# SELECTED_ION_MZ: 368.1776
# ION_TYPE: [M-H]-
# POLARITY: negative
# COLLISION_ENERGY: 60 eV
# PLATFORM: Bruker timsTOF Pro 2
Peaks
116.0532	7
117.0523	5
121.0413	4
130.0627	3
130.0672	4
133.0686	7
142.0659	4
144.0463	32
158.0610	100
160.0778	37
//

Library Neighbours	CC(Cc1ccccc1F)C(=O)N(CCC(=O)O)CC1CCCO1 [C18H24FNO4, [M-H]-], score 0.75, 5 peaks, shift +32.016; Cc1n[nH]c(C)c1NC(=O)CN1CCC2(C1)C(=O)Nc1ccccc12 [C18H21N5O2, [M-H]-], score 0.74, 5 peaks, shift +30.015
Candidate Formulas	C11H22F3N9O2 (+0.1 ppm), C21H24FN3O2 (-1.0 ppm), C22H28NO2P (-2.4 ppm), C19H29FNO3P (-5.5 ppm), C17H20FN9 (+6.2 ppm); 48 CHNOPSFCl formulas within 10 ppm
Formula	C21H24FN3O2
Rdbe	11
Groups	amide; benzene ring; pyridine; piperidine; aryl fluoride
Smiles	N(C(=O)C(C)Cc1ccccc1F)C1CCN(C(=O)c2ccncc2)CC1
